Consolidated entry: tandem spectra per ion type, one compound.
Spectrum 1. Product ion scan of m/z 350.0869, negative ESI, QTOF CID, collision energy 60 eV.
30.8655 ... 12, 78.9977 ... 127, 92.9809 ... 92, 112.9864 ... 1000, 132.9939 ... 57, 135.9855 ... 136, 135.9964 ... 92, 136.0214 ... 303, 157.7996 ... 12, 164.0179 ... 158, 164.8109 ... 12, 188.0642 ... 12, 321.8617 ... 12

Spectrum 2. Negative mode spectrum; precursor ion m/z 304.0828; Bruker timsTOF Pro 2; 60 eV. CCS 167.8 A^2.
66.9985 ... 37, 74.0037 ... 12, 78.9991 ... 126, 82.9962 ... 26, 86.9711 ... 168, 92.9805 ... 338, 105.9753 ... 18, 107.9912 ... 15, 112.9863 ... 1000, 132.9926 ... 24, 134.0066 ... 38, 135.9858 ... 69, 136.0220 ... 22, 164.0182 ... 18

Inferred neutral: 305.0887 from 350.0869 as [M+HCOO]-, 305.0901 from 304.0828 as [M-H]-
{"formula": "C13H17F2NO3S", "fragments": "from the [M-H]- precursor, 135.9858 C6H2NOS-, 134.0066 C7H4NS-, 112.9863 C5H2FS-, 92.9805 C5HS-", "smiles": "O=C(NCCC1(O)CCCOC1)c1ccsc1C(F)F"}
